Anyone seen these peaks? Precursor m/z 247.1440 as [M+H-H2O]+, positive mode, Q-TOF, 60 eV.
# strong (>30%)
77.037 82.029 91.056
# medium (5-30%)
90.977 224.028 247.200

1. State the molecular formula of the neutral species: C14H20N2O3
2. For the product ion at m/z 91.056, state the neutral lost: C7H12N2O2
3. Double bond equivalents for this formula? 6
4. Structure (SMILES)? Cc1cc(CC(=O)N2CCC(O)CC23CCC3)on1
